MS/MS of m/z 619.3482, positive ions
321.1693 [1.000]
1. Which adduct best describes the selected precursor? [2M+Na]+
2. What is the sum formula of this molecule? C17H22N4O
3. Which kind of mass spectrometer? Bruker timsTOF Pro 2
4. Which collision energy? stepped 20/40/60 eV
5. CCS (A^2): 252.8
